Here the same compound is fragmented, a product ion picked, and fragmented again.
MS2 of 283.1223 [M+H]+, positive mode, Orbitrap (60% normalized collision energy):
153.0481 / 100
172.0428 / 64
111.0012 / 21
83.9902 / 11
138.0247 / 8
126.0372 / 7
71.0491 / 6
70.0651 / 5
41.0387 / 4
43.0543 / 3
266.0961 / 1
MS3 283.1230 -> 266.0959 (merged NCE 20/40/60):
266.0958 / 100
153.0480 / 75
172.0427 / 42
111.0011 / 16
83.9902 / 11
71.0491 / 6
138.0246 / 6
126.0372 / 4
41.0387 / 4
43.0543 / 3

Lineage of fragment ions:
C12H19N4O2S+ -(H3N)-> C12H16N3O2S+
Molecular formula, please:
C12H18N4O2S
SMILES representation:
CC(C)c1nc(C(=O)NC2CCN(C(N)=O)C2)cs1
